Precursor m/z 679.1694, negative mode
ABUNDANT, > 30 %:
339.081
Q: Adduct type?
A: [2M-H]-
Q: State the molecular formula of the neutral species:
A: C18H16N2O3S
Q: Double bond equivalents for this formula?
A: 12
Q: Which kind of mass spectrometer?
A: Bruker timsTOF Pro 2
Q: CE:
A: 20 eV
Q: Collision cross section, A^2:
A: 252.6
